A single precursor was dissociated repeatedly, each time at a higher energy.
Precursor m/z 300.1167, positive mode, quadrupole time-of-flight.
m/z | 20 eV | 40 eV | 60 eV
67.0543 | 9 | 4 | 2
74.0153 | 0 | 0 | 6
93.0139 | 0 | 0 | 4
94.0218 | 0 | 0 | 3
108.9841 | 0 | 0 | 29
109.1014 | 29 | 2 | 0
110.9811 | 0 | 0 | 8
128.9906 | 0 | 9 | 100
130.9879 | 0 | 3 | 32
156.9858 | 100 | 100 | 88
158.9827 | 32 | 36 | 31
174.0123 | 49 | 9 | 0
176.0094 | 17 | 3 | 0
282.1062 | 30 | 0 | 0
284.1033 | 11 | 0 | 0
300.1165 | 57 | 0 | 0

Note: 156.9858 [C7H3ClFO+] is the top peak at low CE, replaced by 128.9906 [C6H3ClF+] once the energy is high.
Adduct	[M+H]+
Fragments	282.1062 C15H18ClFNO+, 174.0123 C7H6ClFNO+, 156.9858 C7H3ClFO+, 128.9906 C6H3ClF+, 109.1014 C8H13+, 108.9841 C6H2Cl+
Formula	C15H19ClFNO2
Smiles	O=C(NC(CO)CC1CCCC1)c1c(F)cccc1Cl
Name	2-chloro-N-(1-cyclopentyl-3-hydroxypropan-2-yl)-6-fluorobenzamide
